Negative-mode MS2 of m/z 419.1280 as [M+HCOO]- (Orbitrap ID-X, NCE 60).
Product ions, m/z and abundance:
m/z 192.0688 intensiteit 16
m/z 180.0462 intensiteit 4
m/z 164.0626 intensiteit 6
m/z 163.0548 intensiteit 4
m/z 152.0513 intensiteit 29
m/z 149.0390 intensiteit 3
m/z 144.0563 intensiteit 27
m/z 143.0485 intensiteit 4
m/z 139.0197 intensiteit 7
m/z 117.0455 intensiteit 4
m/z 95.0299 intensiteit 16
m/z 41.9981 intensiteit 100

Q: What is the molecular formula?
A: C17H16F2N6O2
Q: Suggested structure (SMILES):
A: C(NC(=O)Nc1ccc(F)c(-n2nnnc2C)c1)C(O)c1ccc(F)cc1
